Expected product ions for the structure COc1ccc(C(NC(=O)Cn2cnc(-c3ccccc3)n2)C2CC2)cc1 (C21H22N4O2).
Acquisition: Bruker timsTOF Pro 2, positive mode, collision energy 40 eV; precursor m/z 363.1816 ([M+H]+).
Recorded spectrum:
mass_to_charge = [91.0547, 105.0704, 107.0498, 119.0495, 121.0654, 129.0703, 146.0728, 161.0967]
height = [25, 9, 11, 15, 19, 15, 45, 100]
